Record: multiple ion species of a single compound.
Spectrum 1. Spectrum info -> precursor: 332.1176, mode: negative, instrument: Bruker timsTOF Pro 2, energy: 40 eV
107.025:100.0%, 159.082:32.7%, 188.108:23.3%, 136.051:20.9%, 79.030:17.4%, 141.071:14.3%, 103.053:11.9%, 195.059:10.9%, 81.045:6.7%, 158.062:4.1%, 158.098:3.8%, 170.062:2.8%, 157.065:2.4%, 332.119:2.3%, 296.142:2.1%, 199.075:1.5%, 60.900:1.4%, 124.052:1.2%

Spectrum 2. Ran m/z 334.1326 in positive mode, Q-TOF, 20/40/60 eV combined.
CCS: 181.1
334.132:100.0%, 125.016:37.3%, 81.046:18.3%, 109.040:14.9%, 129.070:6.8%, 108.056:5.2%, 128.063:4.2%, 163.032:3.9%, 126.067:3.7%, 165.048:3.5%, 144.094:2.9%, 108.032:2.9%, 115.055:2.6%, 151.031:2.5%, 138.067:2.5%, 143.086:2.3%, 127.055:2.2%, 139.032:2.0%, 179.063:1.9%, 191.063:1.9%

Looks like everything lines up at 333.1249 from 332.1176 as [M-H]-, 333.1253 from 334.1326 as [M+H]+ neutral.
FORMULA: C17H20ClN3O2
FRAGMENTS: from the [M+H]+ precursor, 129.070 C10H9+; 125.016 C7H6Cl+; 109.040 C5H5N2O+; 108.056 C5H6N3+; 81.046 C4H5N2+
SMILES: O=C(Cc1ncc[nH]1)NCC1(c2ccccc2Cl)CCOCC1
NAME: N-{[4-(2-chlorophenyl)oxan-4-yl]methyl}-2-(1H-imidazol-2-yl)acetamide
